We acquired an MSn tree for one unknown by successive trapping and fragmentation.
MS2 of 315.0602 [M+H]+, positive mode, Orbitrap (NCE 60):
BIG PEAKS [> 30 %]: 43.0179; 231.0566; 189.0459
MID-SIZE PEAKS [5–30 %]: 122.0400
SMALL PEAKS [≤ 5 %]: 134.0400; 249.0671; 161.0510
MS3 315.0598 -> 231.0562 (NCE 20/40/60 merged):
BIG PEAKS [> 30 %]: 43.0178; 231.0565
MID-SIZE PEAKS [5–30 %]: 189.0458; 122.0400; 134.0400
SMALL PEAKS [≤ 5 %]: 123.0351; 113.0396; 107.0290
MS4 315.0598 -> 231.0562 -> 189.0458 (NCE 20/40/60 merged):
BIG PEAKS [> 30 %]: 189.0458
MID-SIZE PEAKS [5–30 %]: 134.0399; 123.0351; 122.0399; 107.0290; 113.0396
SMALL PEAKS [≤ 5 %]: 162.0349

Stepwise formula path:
C16H12FN2O2S+ -(C4H4S)-> C12H8FN2O2+ -(C2H2O)-> C10H6FN2O+
- Elemental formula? C16H11FN2O2S
- Enter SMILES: CC(=O)c1nn(-c2ccc(F)cc2)cc1C(=O)c1cccs1
